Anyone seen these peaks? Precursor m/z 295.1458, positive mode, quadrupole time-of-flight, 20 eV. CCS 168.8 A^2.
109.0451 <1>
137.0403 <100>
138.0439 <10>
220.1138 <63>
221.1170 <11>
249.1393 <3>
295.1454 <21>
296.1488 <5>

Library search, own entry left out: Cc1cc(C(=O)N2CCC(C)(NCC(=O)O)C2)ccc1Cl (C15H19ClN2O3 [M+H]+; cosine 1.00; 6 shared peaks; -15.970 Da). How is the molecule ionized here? [M+H]+. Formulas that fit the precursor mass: C15H19FN2O3 (+1.9 ppm), C13H16F2N6 (-6.6 ppm), C8H22N8S2 (-8.0 ppm); 25 CHNOPSFCl formulas within 10 ppm. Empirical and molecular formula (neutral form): C15H19FN2O3. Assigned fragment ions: 220.1138 C13H15FNO+; 137.0403 C8H6FO+. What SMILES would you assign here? Cc1cc(C(=O)N2CCC(C)(NCC(=O)O)C2)ccc1F.
